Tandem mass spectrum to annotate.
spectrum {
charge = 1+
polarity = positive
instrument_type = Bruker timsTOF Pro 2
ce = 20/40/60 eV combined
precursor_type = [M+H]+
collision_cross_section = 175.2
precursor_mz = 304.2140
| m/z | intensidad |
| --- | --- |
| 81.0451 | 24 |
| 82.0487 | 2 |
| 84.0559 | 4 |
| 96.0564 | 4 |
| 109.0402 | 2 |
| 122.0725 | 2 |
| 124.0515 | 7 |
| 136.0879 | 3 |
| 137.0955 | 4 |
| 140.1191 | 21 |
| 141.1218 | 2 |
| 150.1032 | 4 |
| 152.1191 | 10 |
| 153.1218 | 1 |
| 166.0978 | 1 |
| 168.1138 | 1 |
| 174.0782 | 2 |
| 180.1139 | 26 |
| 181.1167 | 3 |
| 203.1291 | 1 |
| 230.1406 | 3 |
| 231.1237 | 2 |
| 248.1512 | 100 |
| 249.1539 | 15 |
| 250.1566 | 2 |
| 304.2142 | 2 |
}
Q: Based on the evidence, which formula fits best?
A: C16H25N5O
Q: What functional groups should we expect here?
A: amide; pyrazole
Q: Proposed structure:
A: n1(CC(=O)Nc2cc(C(C)(C)C)nn2C(C)(C)C)cccn1
